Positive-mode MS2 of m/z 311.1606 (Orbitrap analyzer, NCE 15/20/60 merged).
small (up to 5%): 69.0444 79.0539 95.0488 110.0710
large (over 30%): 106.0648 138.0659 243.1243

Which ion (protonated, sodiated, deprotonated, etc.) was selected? [M+H]+
Identify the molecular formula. C16H18N6O
List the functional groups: urea, benzene ring, imidazole, pyrazole
Please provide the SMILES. Cc1cc(NC(=O)Nc2ccc(Cn3ccnc3)cc2)nn1C
